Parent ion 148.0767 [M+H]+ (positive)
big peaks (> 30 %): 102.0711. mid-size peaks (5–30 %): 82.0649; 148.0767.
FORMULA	C6H10FNO2
FRAGMENTS	102.0711 C5H9FN+; 82.0649 C5H8N+
GROUPS	carboxylic acid, tertiary amine, pyrrolidine
SMILES	CN1CC(F)CC1C(=O)O
INSTRUMENT	Orbitrap ID-X
COLLISION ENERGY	NCE 30%
